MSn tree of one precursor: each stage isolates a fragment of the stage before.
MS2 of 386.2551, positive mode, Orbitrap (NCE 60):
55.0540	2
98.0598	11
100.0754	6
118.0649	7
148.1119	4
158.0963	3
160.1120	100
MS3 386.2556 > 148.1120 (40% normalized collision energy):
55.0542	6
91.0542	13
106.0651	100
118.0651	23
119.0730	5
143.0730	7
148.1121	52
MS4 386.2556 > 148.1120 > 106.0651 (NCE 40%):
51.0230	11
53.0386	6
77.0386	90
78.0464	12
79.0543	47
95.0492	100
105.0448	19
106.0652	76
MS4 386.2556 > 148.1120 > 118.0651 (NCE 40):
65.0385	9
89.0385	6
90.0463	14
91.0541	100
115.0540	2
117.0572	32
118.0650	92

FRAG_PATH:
C21H32N5O2+ -(C11H18N4O2)-> C10H14N+ -(C3H6)-> C7H8N+
C21H32N5O2+ -(C11H18N4O2)-> C10H14N+ -(C2H6)-> C8H8N+
Which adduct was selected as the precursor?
[M+H]+
Which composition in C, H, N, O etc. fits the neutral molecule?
C21H31N5O2
SMILES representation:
C(=O)(NCc1ccccc1N1CCCC1)N1CCN(C(=O)N2CCCC2)CC1
